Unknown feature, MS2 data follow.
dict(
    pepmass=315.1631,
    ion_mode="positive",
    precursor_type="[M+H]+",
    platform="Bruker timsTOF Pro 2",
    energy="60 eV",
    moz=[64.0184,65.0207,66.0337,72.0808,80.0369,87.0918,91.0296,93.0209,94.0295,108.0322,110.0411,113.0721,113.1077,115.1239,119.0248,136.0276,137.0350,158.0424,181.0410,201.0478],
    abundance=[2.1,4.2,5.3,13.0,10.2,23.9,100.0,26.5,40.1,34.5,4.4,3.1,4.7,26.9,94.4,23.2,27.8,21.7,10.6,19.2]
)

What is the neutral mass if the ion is [M+H]+? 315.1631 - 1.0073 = 314.1558 Da.
10 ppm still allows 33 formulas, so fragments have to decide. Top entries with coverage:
C15H24FN2O2P -0.4 ppm, 89%
C14H20F2N4O2 +1.2 ppm, 94%
C17H19FN4O +4.9 ppm, 89%
C14H23FN4OS -5.8 ppm, 78%
C10H16F2N10 +9.8 ppm, 85%
Under C14H20F2N4O2, m/z 137.0350 reads as C6H5N2O2+; under C17H19FN4O it has no valid formula.
Consensus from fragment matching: C14H20F2N4O2 (+1.2 ppm error, RDBE 6).
MS2 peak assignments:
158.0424 C7H6F2NO+, loss of C7H15N3O
137.0350 C6H5N2O2+, loss of C8H16F2N2
136.0276 C6H4N2O2+, loss of C8H17F2N2
115.1239 C6H15N2+, loss of C8H6F2N2O2
108.0322 C5H4N2O+, loss of C9H17F2N2O
91.0296 C5H3N2+, loss of C9H18F2N2O2
87.0918 C4H11N2+, loss of C10H10F2N2O2
Pretty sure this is CN1CCCN(C(=O)Nc2cccc(OCC(F)F)n2)CC1 - formula checks out as C14H20F2N4O2.
